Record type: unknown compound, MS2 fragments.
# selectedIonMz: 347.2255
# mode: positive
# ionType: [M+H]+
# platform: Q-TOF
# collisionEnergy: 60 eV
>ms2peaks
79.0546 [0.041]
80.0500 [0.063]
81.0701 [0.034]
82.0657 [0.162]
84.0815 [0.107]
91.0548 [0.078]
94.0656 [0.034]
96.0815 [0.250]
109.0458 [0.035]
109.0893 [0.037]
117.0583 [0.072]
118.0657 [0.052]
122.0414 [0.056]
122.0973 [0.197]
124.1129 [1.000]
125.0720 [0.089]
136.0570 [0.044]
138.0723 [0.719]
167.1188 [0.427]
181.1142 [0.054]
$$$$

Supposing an [M+H]+ ion, M works out to 347.2255 - 1.0073 = 346.2182 Da.
Elemental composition C19H27FN4O (+3.9 ppm, RDBE 8), picked from 23 formulas within 10 ppm.
Explaining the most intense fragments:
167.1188 C9H15N2O+, loss of C10H13FN2
138.0723 C8H9FN+, loss of C11H19N3O
125.0720 C6H9N2O+, loss of C13H19FN2
124.1129 C8H14N+, loss of C11H14FN3O
96.0815 C6H10N+, loss of C13H18FN3O
91.0548 C7H7+, loss of C12H21FN4O
84.0815 C5H10N+, loss of C14H18FN3O; tetrahydropyridinium (piperidine type)
82.0657 C5H8N+, loss of C14H20FN3O
80.0500 C5H6N+, loss of C14H22FN3O
Give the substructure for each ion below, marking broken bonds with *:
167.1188 *C(=O)NC1CCN(C2CC2)CC1
125.0720 *C(=O)NC1CCN(*)CC1
124.1129 *C1CCN(C2CC2)CC1
The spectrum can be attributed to N-(1-cyclopropylpiperidin-4-yl)-4-(2-fluorophenyl)piperazine-1-carboxamide, C19H27FN4O, O=C(NC1CCN(C2CC2)CC1)N1CCN(c2ccccc2F)CC1.
